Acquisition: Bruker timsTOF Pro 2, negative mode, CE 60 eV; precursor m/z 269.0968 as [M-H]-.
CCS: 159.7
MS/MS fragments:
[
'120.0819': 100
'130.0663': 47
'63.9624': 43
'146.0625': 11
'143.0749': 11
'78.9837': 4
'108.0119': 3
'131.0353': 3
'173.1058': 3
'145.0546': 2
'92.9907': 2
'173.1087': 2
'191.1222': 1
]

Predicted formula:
C12H18N2O3S
Putative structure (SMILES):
Cc1cccc(C)c1NC(=O)CN(C)S(C)(=O)=O
Identify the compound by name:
N-(2,6-dimethylphenyl)-2-(N-methylmethanesulfonamido)acetamide
